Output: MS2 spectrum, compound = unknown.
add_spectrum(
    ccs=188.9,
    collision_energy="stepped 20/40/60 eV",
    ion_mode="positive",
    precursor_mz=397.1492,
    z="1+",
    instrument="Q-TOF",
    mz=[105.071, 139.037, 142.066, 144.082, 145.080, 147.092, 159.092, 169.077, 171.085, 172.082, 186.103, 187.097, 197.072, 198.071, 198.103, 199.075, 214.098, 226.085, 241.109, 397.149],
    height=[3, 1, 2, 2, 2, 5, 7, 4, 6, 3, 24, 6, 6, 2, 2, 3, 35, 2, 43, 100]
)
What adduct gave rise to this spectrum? [M+H]+. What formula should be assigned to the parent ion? C18H20F3N4O3+. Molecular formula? C18H19F3N4O3. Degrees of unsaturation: 10. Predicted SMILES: Cc1cc(C)cc(-n2ncc3c(=O)n(CC(O)COCC(F)(F)F)cnc32)c1.
